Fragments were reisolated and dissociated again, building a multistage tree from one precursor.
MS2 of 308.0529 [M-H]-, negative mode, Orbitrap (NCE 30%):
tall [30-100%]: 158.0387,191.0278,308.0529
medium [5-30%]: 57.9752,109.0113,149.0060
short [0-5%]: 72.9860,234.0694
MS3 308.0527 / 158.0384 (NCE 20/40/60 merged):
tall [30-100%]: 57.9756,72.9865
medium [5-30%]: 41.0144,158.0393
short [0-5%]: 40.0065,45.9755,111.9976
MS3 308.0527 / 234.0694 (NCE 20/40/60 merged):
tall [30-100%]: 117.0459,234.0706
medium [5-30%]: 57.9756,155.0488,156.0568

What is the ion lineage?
C13H14N3O2S2-, minus C8H6OS gives C5H8N3OS-
1. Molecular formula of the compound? C13H15N3O2S2
2. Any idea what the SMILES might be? s1c(COCC)nnc1NC(=O)CSc1ccccc1
